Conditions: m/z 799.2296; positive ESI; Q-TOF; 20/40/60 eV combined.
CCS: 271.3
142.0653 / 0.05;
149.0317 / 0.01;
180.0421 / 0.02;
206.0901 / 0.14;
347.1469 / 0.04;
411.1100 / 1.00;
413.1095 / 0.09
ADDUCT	[2M+Na]+
FORMULA	C18H20N4O4S
RDBE	11
SMILES	CCc1nnc(C2CN(S(=O)(=O)Cc3cccc4cccnc34)CCO2)o1
NAME	8-({[2-(5-ethyl-1,3,4-oxadiazol-2-yl)morpholin-4-yl]sulfonyl}methyl)quinoline
